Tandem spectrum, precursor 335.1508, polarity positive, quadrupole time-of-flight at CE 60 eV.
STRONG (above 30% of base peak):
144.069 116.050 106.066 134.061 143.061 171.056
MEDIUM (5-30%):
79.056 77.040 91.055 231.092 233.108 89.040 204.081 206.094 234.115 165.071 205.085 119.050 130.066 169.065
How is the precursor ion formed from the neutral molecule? [M+H]+
What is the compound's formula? C19H18N4O2
Structure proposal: C(=O)(c1cccc(-n2ccnc2)c1)N(C)Cc1cccc(C(N)=O)c1
Proposed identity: N-[(3-carbamoylphenyl)methyl]-3-(1H-imidazol-1-yl)-N-methylbenzamide
